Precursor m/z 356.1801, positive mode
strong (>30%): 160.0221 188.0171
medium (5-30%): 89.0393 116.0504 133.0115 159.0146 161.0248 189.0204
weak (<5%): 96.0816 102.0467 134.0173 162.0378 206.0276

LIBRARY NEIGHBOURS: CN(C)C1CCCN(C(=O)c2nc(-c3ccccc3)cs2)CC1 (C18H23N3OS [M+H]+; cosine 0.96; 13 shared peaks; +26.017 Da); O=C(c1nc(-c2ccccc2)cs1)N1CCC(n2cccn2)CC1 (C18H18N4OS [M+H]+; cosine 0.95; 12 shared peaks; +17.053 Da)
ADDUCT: [M+H]+
FORMULA: C20H25N3OS
FRAGMENTS: 188.0171 C10H6NOS+, 160.0221 C9H6NS+, 159.0146 C9H5NS+
GROUPS: amide; tertiary amine; benzene ring; pyrrolidine; thiazole
SMILES: O=C(c1nc(-c2ccccc2)cs1)N1CCCC(N2CCCC2)CC1
INSTRUMENT: Bruker timsTOF Pro 2
COLLISION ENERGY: 60 eV
CCS: 177.7
